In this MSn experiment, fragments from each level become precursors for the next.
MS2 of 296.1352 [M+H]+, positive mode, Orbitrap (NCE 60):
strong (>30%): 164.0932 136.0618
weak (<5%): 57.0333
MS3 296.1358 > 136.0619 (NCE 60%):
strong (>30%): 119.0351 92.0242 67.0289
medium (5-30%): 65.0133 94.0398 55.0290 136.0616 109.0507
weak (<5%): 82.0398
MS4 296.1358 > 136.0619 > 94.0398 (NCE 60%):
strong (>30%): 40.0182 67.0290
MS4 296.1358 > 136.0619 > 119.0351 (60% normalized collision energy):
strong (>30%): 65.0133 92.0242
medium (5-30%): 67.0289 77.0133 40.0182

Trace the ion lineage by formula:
C12H18N5O4+ -(C7H12O4)-> C5H6N5+ -(CH2N2)-> C4H4N3+
C12H18N5O4+ -(C7H12O4)-> C5H6N5+ -(H3N)-> C5H3N4+
{"formula": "C12H17N5O4", "name": "n6-ethyladenosine", "smiles": "CCNc1ncnc2c1ncn2C1OC(CO)C(O)C1O"}
